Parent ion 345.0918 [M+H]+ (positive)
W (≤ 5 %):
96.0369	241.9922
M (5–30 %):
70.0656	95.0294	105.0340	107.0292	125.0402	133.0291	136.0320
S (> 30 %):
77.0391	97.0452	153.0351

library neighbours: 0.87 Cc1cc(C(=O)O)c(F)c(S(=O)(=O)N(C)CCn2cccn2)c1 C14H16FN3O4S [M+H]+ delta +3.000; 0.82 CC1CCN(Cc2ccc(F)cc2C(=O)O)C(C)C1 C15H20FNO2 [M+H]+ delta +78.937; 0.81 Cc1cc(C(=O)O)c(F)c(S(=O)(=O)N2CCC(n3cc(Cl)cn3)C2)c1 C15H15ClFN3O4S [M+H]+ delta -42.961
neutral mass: 344.0842
formula: C14H17FN2O5S
fragments: 153.0351 C8H6FO2+; 97.0452 C6H6F+; 77.0391 C6H5+
smiles: Cc1cc(S(=O)(=O)NCC2(CC(N)=O)CC2)cc(C(=O)O)c1F
name: 5-({[1-(carbamoylmethyl)cyclopropyl]methyl}sulfamoyl)-2-fluoro-3-methylbenzoic acid
instrument: Bruker timsTOF Pro 2
collision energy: 60 eV
ccs: 180.1
